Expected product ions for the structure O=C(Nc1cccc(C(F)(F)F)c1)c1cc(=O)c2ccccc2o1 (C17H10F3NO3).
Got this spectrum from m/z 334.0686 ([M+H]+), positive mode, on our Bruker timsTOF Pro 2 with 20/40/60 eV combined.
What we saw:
```
77.039 <0.17> C6H5+
91.055 <0.15>
121.029 <0.06>
147.045 <0.28>
166.047 <0.06>
192.026 <0.06>
194.042 <0.07>
264.066 <0.06> C16H10NO3+
286.068 <0.05>
313.055 <0.21> C17H9F2NO3+
314.062 <0.37> C17H10F2NO3+
334.069 <1.00> C17H11F3NO3+
```
